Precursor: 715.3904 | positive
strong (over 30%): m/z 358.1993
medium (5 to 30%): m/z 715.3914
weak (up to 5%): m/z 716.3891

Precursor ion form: [2M+H]+
Monoisotopic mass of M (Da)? 357.1913
Give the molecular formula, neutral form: C17H23N7O2
MS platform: Bruker timsTOF Pro 2
Energy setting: 20 eV
Collision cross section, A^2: 257.8
